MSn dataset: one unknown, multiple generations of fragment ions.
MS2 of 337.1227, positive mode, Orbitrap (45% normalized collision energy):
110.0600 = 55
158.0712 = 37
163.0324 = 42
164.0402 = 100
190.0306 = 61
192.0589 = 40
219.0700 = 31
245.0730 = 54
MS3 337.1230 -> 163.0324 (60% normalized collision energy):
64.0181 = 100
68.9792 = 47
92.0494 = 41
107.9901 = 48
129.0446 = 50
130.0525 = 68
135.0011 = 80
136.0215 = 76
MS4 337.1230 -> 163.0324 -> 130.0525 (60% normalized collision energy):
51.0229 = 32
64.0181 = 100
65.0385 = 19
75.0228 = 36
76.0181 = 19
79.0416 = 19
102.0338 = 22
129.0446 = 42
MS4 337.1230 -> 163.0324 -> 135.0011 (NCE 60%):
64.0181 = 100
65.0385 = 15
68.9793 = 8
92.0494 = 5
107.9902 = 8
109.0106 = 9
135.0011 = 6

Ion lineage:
C17H17N6S+ -(C9H10N4)-> C8H7N2S+ -(HS)-> C8H6N2+
C17H17N6S+ -(C9H10N4)-> C8H7N2S+ -(C2H4)-> C6H3N2S+
Adduct	[M+H]+
Formula	C17H16N6S
Smiles	C(c1ccccn1)n1cc(Nc2nc(CC)nc3sccc23)cn1
